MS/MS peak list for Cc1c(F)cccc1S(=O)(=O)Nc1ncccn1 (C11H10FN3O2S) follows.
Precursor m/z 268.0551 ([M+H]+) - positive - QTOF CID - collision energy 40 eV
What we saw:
83.0290 ... 13.9; 94.0396 ... 2.8; 95.0482 ... 7.7; 109.0452 ... 100.0; 200.0621 ... 2.4; 201.0709 ... 2.2; 202.0782 ... 10.4
Collision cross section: 153.1
